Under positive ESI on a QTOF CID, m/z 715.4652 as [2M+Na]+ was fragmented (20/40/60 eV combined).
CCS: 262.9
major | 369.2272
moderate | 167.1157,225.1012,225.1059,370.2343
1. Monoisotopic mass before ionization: 346.2369
2. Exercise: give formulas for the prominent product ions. 369.2272 C19H30N4NaO2+, 225.1012 C14H13N2O+, 167.1157 C7H16N2NaO+
3. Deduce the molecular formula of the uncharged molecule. C19H30N4O2
4. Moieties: tertiary amine; aniline nitrogen; urea; benzene ring; piperidine; morpholine
5. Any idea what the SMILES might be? CN(CCN1CCOCC1)C(=O)NC1CCCN(c2ccccc2)C1
